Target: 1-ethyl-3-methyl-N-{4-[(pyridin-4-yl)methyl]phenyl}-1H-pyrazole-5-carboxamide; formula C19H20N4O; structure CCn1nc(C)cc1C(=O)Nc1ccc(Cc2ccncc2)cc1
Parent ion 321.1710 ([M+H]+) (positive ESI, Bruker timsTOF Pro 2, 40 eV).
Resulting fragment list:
Big peaks (>30%)	211.087 [C13H11N2O+] / 185.108 [C12H13N2+] / 109.040 [C5H5N2O+]
Mid-size peaks (5-30%)	321.172 [C19H21N4O+] / 275.129 [C17H15N4+] / 137.071 [C7H9N2O+] / 111.092 [C6H11N2+] / 83.060 [C4H7N2+]
Ion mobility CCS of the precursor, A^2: 197.5
